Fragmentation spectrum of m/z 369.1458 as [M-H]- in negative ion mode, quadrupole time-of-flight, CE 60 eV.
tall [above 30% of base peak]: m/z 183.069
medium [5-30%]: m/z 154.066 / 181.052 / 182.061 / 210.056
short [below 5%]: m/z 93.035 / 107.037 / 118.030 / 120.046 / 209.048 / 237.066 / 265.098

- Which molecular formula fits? C20H22N2O5
- Connectivity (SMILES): c1cc(Nc2ccccc2C(=O)N2CCOC(CC(=O)O)C2)ccc1OC
